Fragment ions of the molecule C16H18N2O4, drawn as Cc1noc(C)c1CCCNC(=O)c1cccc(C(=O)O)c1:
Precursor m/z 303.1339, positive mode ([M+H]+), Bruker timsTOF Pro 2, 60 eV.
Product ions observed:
strong (>30%): 65.039 121.029 [C7H5O2+] 149.024 [C8H5O3+]
medium (5-30%): 75.023 [C6H3+] 77.039 [C6H5+] 93.034 [C6H5O+] 143.073 [C10H9N+] 144.081 [C10H10N+]
Ion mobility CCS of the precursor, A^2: 160.3
